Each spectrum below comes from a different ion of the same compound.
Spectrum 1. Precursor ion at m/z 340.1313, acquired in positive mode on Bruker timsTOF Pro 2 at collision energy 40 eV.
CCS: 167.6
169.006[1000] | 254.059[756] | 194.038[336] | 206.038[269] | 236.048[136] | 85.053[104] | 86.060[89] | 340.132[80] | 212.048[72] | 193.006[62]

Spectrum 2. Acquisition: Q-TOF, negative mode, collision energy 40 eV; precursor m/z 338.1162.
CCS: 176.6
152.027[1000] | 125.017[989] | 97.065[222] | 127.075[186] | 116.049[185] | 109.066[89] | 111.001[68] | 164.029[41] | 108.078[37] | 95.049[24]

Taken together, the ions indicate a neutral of 339.1240 from 340.1313 as [M+H]+, 339.1235 from 338.1162 as [M-H]-.
{"formula": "C17H22ClNO4", "fragments": "from the [M-H]- precursor, 152.027 C8H7ClN-; 127.075 C7H11O2-; 125.017 C7H6Cl-; 116.049 C8H6N-; 97.065 C6H9O-", "smiles": "O1CCCC1CC1COCCN1Cc1c(Cl)cccc1C(=O)O"}
